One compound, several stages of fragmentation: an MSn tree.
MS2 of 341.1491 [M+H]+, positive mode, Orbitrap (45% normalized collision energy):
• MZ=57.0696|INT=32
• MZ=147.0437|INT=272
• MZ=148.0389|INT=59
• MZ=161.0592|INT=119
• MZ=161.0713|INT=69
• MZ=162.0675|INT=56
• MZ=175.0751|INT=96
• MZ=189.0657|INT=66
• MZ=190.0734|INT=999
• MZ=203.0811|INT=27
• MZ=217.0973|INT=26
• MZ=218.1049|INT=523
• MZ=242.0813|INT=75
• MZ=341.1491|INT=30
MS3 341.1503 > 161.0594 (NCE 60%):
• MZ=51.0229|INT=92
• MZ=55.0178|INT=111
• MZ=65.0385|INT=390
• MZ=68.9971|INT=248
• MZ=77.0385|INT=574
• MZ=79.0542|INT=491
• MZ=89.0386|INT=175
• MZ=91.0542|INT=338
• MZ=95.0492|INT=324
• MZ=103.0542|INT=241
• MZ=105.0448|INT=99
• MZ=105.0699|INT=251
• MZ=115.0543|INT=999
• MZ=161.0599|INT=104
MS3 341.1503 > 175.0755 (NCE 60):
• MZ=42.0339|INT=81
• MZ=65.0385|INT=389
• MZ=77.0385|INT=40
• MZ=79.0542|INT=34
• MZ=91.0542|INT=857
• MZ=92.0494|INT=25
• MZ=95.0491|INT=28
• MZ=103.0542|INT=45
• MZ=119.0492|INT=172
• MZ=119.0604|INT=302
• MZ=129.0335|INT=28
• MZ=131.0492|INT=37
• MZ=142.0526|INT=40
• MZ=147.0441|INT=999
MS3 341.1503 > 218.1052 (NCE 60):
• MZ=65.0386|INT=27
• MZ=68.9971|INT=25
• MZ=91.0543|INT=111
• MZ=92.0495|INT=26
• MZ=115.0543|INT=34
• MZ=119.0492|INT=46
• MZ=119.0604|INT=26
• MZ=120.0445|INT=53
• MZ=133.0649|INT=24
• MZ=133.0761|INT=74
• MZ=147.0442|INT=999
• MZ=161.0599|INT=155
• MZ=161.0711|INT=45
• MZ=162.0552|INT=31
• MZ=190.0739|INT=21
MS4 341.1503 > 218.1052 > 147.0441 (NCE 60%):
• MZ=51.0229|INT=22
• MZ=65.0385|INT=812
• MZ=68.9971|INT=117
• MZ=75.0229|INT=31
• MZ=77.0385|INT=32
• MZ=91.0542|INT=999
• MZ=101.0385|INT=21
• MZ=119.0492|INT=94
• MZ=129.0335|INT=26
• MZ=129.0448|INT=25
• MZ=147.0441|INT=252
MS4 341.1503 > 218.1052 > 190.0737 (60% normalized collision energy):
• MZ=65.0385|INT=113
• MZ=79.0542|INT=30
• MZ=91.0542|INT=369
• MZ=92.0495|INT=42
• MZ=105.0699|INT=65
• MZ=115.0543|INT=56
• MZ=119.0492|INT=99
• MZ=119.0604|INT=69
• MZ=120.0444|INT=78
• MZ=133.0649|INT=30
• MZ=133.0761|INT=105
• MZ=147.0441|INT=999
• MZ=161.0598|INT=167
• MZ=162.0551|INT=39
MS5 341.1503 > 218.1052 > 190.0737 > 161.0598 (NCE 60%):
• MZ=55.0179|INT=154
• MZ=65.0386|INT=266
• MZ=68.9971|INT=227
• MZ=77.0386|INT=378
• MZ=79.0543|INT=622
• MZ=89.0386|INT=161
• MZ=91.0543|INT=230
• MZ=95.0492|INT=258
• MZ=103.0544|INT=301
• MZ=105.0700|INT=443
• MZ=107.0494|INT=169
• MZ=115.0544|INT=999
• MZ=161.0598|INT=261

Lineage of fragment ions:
C19H21N2O4+ -(C7H7O2)-> C12H14N2O2+ -(C2H4)-> C10H10N2O2+ -(HN2)-> C10H9O2+
formula: C19H20N2O4
smiles: CCOc1ccc(-c2n[nH]c(C)c2Oc2cccc(OC)c2)c(O)c1
